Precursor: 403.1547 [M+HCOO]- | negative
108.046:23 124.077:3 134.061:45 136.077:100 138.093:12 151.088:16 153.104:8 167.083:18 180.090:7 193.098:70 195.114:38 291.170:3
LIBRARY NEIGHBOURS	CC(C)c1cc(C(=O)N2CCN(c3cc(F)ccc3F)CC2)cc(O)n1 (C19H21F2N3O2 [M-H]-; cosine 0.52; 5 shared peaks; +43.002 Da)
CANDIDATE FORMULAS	C14H20F2N6O3 (0.0 ppm), C16H26N2O5S (+0.7 ppm), C19H25F3OS (-3.7 ppm), C18H28Cl2N2O (-3.8 ppm); 73 CHNOPSFCl formulas within 10 ppm
FORMULA	C16H26N2O5S
FRAGMENTS	195.114 C10H15N2O2-, 193.098 C10H13N2O2-, 136.077 C8H10NO-, 134.061 C8H8NO-, 108.046 C6H6NO-
SMILES	CNC(=O)C1CCS(=O)(=O)C12CN(C(=O)CC1(O)CCCCC1)C2
INSTRUMENT	Bruker timsTOF Pro 2
COLLISION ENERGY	40 eV
CCS	189.8
